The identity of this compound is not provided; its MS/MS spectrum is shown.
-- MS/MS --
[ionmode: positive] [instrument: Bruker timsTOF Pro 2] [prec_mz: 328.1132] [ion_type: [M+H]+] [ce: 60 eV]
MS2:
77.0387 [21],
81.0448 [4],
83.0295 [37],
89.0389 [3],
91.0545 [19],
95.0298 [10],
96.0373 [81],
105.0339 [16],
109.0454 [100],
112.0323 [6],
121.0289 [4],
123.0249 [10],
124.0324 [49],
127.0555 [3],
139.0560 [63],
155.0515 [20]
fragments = 139.0560 C8H8FO+; 109.0454 C7H6F+; 96.0373 C6H5F+
diagnostic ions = 109.0454 = fluorobenzyl; 77.0387 = phenyl
formula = C14H18FN3O3S
rdbe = 7
groups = methoxy, sulfonamide, benzene ring, pyrazole, aryl fluoride
smiles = COc1ccc(S(=O)(=O)N(C)CCn2cccn2)c(C)c1F
name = 3-fluoro-4-methoxy-N,2-dimethyl-N-[2-(1H-pyrazol-1-yl)ethyl]benzene-1-sulfonamide
